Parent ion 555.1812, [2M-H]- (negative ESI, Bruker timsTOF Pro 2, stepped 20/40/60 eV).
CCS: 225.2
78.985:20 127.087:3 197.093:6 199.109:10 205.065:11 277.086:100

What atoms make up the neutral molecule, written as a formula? C10H18N2O5S
Rings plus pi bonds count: 3
Can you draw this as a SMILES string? O=C(C1CCCN1S(C)(=O)=O)N(C)CCC(=O)O
Structure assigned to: 3-[1-(1-methanesulfonylpyrrolidin-2-yl)-N-methylformamido]propanoic acid
